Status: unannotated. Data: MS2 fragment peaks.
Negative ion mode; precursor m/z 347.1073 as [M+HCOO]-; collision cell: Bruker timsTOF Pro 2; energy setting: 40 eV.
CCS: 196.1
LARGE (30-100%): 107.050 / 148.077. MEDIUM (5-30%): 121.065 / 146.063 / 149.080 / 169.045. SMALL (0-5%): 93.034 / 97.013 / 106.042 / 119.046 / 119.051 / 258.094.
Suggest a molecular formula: C16H18N2O2S
Report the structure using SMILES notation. Cc1ccsc1CNC(=O)NC1COc2ccccc2C1
